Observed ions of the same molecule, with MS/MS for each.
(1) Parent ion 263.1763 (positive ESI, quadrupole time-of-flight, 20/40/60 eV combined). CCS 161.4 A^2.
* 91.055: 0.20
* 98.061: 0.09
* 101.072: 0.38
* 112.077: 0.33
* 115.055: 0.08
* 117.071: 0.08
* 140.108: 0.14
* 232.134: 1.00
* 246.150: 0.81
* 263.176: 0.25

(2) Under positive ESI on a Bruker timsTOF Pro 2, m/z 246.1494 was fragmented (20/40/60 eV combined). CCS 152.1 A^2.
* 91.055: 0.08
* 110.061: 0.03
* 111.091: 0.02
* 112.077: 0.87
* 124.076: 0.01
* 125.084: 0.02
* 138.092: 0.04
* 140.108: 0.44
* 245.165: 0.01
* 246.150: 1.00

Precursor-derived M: 262.1690 from 263.1763 as [M+H]+, 262.1687 from 246.1494 as [M+H-NH3]+.
Deduce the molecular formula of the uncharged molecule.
C15H22N2O2
Which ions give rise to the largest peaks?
from the [M+H-NH3]+ precursor, 140.108 C8H14NO+, 138.092 C8H12NO+, 112.077 C6H10NO+, 110.061 C6H8NO+, 91.055 C7H7+
Identify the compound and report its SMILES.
c1cccc(C2OCCCC2C(=O)N(C)CCN)c1
